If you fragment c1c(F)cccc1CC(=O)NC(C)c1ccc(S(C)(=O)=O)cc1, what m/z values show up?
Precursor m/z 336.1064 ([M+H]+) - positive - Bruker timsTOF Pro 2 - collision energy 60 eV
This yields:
abundant (> 30 %)	109.0454 [C7H6F+]; 77.0393; 103.0547 [C8H7+]; 121.0653 [C8H9O+]
less abundant (5–30 %)	91.0549; 93.0706; 83.0299
